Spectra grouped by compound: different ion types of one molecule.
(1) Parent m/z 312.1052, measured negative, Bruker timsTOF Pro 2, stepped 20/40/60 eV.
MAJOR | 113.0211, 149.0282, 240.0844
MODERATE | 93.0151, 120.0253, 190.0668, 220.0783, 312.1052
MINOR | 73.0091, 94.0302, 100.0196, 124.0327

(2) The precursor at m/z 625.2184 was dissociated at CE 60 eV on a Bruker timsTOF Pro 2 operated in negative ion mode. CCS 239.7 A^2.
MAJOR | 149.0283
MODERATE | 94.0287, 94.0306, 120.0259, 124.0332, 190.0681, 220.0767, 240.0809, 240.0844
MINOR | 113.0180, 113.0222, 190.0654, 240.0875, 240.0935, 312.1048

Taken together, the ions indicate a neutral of 313.1125 from 312.1052 as [M-H]-, 313.1128 from 625.2184 as [2M-H]-.
Question: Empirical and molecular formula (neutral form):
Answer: C15H17F2NO4
Question: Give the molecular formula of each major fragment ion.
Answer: from the [M-H]- precursor, 240.0844 C12H12F2NO2-; 220.0783 C12H11FNO2-; 149.0282 C8H4FNO-; 113.0211 C6H3F2-; 93.0151 C6H2F-
Question: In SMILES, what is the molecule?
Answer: O=C(O)CCN(Cc1cccc(F)c1F)C(=O)C1CCCO1
